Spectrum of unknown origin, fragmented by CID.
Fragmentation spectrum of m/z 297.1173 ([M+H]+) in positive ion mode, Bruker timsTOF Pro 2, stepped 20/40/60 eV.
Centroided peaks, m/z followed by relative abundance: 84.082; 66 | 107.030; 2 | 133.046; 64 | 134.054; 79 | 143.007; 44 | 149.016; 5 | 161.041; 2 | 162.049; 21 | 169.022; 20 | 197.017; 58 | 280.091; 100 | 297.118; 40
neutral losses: H3N (ammonia) to 280.091
diagnostic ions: 84.082 = tetrahydropyridinium (piperidine type)
formula: C15H18ClFN2O
groups: amide; primary amine; benzene ring; piperidine; aryl fluoride; aryl chloride
smiles: NC1CCCN(C(=O)C2CC2c2c(F)cccc2Cl)C1
